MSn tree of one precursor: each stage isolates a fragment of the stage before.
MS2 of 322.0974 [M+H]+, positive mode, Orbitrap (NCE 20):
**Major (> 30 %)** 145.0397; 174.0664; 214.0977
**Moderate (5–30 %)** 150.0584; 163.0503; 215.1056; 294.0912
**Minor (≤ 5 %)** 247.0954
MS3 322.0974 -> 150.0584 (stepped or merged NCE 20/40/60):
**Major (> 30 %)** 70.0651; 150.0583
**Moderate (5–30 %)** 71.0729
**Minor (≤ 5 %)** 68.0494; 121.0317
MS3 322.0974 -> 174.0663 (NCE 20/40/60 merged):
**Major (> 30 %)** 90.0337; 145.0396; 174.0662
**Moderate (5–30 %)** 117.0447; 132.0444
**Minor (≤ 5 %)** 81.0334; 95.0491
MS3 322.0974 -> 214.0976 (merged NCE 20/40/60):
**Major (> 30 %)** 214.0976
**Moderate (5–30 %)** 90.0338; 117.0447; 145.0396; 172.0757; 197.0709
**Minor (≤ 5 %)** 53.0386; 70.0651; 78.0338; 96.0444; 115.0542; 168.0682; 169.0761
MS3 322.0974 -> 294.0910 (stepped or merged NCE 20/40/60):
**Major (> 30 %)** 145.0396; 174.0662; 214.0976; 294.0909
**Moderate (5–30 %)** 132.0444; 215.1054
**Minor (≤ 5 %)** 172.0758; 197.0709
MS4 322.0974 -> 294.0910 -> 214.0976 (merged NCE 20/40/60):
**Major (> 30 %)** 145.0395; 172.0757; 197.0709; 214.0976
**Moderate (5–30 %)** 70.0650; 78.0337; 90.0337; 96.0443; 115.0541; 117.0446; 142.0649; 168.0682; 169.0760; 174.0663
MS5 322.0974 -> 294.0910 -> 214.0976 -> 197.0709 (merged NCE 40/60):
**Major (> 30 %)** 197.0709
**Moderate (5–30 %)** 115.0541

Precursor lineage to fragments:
C13H16N5O3S+ -(C8H4N4O)-> C5H12NO2S+
C13H16N5O3S+ -(N2)-> C13H16N3O3S+
FORMULA	C13H15N5O3S
SMILES	CS(=O)(=O)C1CCN(C(=O)c2ccccc2-n2cnnn2)C1
